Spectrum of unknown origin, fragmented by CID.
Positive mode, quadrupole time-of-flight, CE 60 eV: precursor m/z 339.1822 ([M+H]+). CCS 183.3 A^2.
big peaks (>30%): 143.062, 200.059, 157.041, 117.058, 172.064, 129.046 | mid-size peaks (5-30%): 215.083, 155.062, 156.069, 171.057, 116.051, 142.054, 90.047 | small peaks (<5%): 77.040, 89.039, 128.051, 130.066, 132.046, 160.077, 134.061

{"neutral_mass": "338.1743", "precursor_ion": "C19H23N4O2+", "fragments": "215.083 C12H11N2O2+, 200.059 C11H8N2O2+, 172.064 C10H8N2O+, 171.057 C10H7N2O+, 157.041 C9H5N2O+, 156.069 C10H8N2+, 155.062 C10H7N2+, 143.062 C9H7N2+", "diagnostic_ions": "77.040 = phenyl", "formula": "C19H22N4O2", "rdbe": "11", "groups": "amide, methoxy, nitrile, benzene ring, pyrazole", "smiles": "COc1ccc(C)cc1-n1ccc(C(=O)N(CCC#N)CC2CC2)n1", "name": "N-(2-cyanoethyl)-N-(cyclopropylmethyl)-1-(2-methoxy-5-methylphenyl)-1H-pyrazole-3-carboxamide"}
